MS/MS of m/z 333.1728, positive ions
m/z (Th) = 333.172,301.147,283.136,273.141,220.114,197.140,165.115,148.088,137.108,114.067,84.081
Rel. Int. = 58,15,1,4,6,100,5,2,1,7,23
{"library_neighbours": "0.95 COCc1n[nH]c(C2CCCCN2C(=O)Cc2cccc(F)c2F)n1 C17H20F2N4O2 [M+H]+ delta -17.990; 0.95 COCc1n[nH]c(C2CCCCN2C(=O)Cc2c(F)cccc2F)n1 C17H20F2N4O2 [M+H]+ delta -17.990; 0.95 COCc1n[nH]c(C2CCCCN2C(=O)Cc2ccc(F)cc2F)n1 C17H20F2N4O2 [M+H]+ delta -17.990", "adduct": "[M+H]+", "neutral_mass": "332.1649", "formula": "C17H21FN4O2", "precursor_ion": "C17H22FN4O2+", "fragments": "301.147 C16H18FN4O+, 220.114 C13H15FNO+, 114.067 C4H8N3O+, 84.081 C5H10N+", "diagnostic_ions": "84.081 = tetrahydropyridinium (piperidine type)", "smiles": "COCc1n[nH]c(C2CCCCN2C(=O)Cc2ccccc2F)n1", "instrument": "Bruker timsTOF Pro 2", "collision_energy": "20 eV", "ccs": "176.1"}
